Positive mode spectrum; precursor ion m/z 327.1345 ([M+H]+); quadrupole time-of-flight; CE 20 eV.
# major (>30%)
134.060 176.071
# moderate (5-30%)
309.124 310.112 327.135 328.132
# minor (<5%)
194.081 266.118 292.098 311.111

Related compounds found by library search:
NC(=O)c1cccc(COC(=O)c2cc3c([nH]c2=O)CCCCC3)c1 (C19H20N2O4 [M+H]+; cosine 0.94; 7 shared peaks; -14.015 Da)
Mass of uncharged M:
326.1267
Molecular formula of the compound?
C18H18N2O4
Exercise: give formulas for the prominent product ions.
309.124 C18H17N2O3+; 176.071 C10H10NO2+; 134.060 C8H8NO+
Characteristic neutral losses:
H2O (water) to 309.124
Give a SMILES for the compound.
c12[nH]c(=O)c(C(=O)OCc3cccc(C(N)=O)c3)cc1CCCC2
